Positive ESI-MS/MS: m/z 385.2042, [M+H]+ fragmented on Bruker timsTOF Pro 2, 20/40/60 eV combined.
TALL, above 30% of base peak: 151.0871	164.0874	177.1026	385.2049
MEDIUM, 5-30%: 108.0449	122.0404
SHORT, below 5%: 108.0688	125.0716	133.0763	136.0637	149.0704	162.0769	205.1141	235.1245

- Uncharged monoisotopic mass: 384.1962
- Write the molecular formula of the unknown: C21H25FN4O2
- Assign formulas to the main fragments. 177.1026 C10H13N2O+; 164.0874 C10H11FN+; 151.0871 C8H11N2O+; 149.0704 C8H9N2O+; 122.0404 C7H5FN+; 108.0449 C6H6NO+
- how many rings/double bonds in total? 11
- Functional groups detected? lactam, methoxy, tertiary amine, benzene ring, pyridine, piperazine, aryl fluoride
- Can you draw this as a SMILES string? COc1ccnc(N2CCN(C3CCCN(c4ccccc4F)C3=O)CC2)c1
